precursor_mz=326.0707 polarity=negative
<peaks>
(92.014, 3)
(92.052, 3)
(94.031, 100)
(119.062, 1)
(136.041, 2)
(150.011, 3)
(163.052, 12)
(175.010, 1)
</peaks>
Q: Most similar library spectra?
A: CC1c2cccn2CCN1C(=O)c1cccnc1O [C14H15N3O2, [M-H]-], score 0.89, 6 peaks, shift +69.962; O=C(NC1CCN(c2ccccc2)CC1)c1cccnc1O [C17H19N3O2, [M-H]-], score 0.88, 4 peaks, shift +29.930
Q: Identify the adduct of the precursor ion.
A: [M-H]-
Q: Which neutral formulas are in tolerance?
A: C17H14ClN3O2 (+1.6 ppm), C18H9N5O2 (+7.2 ppm), C12H16F3NO4S (+8.4 ppm), C10H19ClN3O5P (+8.8 ppm); 72 CHNOPSFCl formulas within 10 ppm
Q: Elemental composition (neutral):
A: C17H14ClN3O2
Q: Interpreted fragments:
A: 163.052 C8H7N2O2-, 94.031 C5H4NO-, 92.014 C5H2NO-
Q: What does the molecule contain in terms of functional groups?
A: amide, benzene ring, pyridine, indole, aryl chloride
Q: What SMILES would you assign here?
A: O=C(c1cccnc1O)N1CCn2c(cc3ccc(Cl)cc32)C1
Q: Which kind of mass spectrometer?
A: Bruker timsTOF Pro 2
Q: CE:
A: 60 eV
Q: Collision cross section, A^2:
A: 177.8
